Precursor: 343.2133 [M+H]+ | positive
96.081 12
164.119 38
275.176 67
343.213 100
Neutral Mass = 342.2056
Candidate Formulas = C19H26N4O2 (+1.3 ppm), C18H30O6 (+5.2 ppm), C12H23FN10O (+5.8 ppm), C14H32FN2O4P (-6.9 ppm), C12H31N4O5P (+8.2 ppm); 34 CHNOPSFCl formulas within 10 ppm
Formula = C19H26N4O2
Smiles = Cc1cccc(OCCNC(=O)CN2CCCC2Cn2cccn2)c1
Instrument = Bruker timsTOF Pro 2
Collision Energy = 20 eV
Ccs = 183.6
